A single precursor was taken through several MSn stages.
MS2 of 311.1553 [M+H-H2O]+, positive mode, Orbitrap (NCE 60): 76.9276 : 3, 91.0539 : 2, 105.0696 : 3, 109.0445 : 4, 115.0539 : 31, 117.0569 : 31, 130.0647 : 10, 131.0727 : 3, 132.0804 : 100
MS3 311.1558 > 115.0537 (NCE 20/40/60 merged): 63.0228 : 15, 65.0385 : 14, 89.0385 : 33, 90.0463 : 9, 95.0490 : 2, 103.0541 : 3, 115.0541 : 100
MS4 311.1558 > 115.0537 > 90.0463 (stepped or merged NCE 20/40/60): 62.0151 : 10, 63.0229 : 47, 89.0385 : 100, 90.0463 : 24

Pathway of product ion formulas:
C19H20FN2O+ -(C10H13FN2O)-> C9H7+ -(C2H)-> C7H6+
- Proposed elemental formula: C19H21FN2O2
- In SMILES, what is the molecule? CC(Cc1ccccc1F)NC(=O)NC1Cc2ccccc2C1O
